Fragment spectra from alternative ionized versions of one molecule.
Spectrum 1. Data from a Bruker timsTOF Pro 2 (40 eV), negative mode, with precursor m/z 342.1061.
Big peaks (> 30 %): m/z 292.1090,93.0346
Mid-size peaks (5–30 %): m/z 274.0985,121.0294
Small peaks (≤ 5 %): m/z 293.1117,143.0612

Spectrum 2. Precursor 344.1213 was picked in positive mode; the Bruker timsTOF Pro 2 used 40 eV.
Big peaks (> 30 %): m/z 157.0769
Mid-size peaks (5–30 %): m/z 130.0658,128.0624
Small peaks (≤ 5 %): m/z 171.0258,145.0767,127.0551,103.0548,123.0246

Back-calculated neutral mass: 343.1134 from 342.1061 as [M-H]-; 343.1140 from 344.1213 as [M+H]+.
Proposed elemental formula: C18H15F2N3O2. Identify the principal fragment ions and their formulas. from the [M-H]- precursor, 292.1090 C17H14N3O2-, 274.0985 C17H12N3O-, 121.0294 C7H5O2-, 93.0346 C6H5O-. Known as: 2-(difluoromethoxy)-N-{[4-(1H-pyrazol-1-yl)phenyl]methyl}benzamide. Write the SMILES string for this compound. O=C(NCc1ccc(-n2cccn2)cc1)c1ccccc1OC(F)F.
